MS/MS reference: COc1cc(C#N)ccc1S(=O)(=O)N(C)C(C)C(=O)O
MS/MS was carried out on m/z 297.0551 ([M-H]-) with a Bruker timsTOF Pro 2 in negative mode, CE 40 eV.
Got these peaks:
strong (>30%): 102.0358 [C7H4N-]
medium (5-30%): 118.0299 [C7H4NO-] 132.0460 [C8H6NO-] 146.0491
weak (<5%): 133.0168
